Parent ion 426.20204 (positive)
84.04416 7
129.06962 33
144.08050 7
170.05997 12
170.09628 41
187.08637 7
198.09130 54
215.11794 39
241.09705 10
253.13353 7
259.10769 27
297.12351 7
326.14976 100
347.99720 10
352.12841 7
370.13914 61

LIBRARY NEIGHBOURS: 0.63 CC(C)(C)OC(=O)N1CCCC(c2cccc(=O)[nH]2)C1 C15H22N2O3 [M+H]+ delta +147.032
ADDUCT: [M+H]+
CANDIDATE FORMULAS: C23H27N3O5 (-0.7 ppm), C13H31ClF3N7OS (-0.9 ppm), C11H30F2N7O6P (-3.7 ppm), C12H30ClF2N7O5 (-4.1 ppm); 57 CHNOPSFCl formulas within 5 ppm
FORMULA: C23H27N3O5
FRAGMENTS: 370.13914 C19H20N3O5+; 326.14976 C18H20N3O3+; 259.10769 C14H15N2O3+; 215.11794 C13H15N2O+; 198.09130 C13H12NO+; 170.09628 C12H12N+; 170.05997 C11H8NO+; 129.06962 C10H9+
NEUTRAL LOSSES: C4H8 (butene) to 370.13914, C5H8O2 (a Boc group, as isobutene + CO2) to 326.14976
SMILES: CC(C)(C)OC(=O)NCCCC#Cc1cccc2c1CN(C1CCC(=O)NC1=O)C2=O
INSTRUMENT: Orbitrap ID-X
COLLISION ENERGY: NCE 15/20/60 merged
